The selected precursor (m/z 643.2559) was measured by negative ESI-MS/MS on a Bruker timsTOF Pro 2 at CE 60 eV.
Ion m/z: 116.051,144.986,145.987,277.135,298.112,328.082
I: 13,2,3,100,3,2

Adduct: [2M-H]-
Formula: C19H18N2O3
Fragments: 277.135 C18H17N2O-; 116.051 C8H6N-
Smiles: CC(C)(C(=O)O)c1ccc(NC(=O)c2ccc3[nH]ccc3c2)cc1
